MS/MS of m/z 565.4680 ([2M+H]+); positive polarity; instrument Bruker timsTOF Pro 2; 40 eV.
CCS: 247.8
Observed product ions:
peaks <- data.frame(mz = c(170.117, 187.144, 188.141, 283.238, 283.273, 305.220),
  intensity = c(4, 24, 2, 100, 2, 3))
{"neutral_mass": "282.2307", "formula": "C16H30N2O2", "groups": "amide, primary amine, piperidine", "smiles": "CC(N)C1CCCN(C(=O)COC2CCCCC2C)C1", "name": "1-[3-(1-aminoethyl)piperidin-1-yl]-2-[(2-methylcyclohexyl)oxy]ethan-1-one"}
